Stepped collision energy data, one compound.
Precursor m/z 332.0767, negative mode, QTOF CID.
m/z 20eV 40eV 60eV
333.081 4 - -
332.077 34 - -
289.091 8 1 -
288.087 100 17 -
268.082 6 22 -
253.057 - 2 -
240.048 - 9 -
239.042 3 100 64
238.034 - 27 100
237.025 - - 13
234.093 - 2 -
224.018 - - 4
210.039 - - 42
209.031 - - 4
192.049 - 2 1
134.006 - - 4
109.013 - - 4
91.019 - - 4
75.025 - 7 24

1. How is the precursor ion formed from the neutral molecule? [M-H]-
2. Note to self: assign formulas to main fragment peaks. 288.087 C16H15FNOS-, 237.025 C14H7NOS-
3. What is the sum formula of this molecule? C17H16FNO3S
4. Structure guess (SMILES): c1cc(C(=O)O)cc(F)c1C(=O)N1CCc2sccc2C1CC
5. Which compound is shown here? 4-{4-ethyl-4H,5H,6H,7H-thieno[3,2-c]pyridine-5-carbonyl}-3-fluorobenzoic acid
